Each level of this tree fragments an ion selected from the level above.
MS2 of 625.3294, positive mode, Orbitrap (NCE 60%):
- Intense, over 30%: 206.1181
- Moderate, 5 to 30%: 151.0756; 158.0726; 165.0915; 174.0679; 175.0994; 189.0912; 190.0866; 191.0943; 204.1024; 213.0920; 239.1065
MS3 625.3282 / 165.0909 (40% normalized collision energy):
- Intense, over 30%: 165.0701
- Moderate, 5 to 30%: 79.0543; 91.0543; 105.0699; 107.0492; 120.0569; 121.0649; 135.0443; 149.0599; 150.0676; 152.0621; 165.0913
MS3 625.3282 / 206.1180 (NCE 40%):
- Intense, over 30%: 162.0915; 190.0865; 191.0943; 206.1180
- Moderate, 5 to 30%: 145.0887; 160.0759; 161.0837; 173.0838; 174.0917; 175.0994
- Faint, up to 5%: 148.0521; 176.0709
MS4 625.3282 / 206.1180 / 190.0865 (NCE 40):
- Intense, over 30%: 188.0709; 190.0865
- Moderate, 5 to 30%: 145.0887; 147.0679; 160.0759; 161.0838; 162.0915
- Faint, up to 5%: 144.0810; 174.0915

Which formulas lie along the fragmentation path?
C38H45N2O6+, minus C28H32N2O4 gives C10H13O2+
C38H45N2O6+, minus C26H29NO4 gives C12H16NO2+, minus CH4 gives C11H12NO2+
Q: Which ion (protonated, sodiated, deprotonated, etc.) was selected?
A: [M+H]+
Q: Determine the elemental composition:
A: C38H44N2O6
Q: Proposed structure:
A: COc1cc2c(cc1OC)C(Cc1ccc(Oc3cc(CC4c5cc(OC)c(OC)cc5CCN4C)ccc3O)cc1)N(C)CC2
Q: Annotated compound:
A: Dauricine
